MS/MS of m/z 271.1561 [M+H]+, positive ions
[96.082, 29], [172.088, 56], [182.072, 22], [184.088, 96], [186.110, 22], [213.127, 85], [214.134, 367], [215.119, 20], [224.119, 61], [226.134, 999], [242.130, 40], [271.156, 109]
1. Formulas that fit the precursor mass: C15H18N4O (+2.8 ppm), C13H23N2O2P (-3.3 ppm), C9H20F2N4O3 (-5.6 ppm), C8H15FN10 (+8.5 ppm), C12H24F2O2S (+8.6 ppm); 16 CHNOPSFCl formulas within 10 ppm
2. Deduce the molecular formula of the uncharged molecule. C15H18N4O
3. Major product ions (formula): 226.134 C14H16N3+; 224.119 C14H14N3+; 214.134 C13H16N3+; 184.088 C11H10N3+; 172.088 C10H10N3+
4. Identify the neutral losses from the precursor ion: CH3NO (formamide (or NH3 + CO)) to 226.134
5. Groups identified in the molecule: amide, primary amine, benzene ring, imidazole
6. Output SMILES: NCC(=O)Nc1ccc(-c2ncc3n2CCCC3)cc1
7. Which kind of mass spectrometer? Bruker timsTOF Pro 2
8. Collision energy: 40 eV
9. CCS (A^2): 168.5
